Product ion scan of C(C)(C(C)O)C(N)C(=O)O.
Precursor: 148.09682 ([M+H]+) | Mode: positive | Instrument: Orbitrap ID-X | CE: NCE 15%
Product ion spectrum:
**STRONG (above 30% of base peak)** 74.02353 [C2H4NO2+]; 84.08072 [C5H10N+]; 148.09700 [C6H14NO3+]
**MEDIUM (5-30%)** 58.06507 [C3H8N+]; 102.09131 [C5H12NO+]; 113.05972 [C6H9O2+]; 130.08638 [C6H12NO2+]
**WEAK (below 5%)** 86.09635 [C5H12N+]; 95.04913 [C6H7O+]
